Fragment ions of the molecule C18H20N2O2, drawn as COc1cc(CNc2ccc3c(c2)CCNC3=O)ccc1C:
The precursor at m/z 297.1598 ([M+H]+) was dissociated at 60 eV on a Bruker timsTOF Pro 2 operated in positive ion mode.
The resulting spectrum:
+++, over 30%: m/z 77.038,79.054,91.054,103.054,105.070,120.057,135.081
++, 5 to 30%: m/z 117.057,118.066,133.053,134.060,162.079
